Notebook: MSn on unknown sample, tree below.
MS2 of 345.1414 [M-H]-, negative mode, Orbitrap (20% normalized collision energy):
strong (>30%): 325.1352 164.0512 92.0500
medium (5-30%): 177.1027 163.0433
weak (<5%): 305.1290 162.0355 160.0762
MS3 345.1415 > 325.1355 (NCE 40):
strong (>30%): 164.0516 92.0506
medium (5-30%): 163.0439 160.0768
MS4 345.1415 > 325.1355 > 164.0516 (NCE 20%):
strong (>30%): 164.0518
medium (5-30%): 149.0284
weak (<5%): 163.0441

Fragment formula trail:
C19H19F2N2O2- -(FH)-> C19H18FN2O2- -(C10H11NO)-> C9H7FNO-
FORMULA	C19H20F2N2O2
SMILES	CC(C(=O)NC(C)(C)C(=O)Nc1ccccc1)c1c(F)cccc1F
NAME	2-(2,6-difluorophenyl)-N-[1-methyl-1-(phenylcarbamoyl)ethyl]propanamide
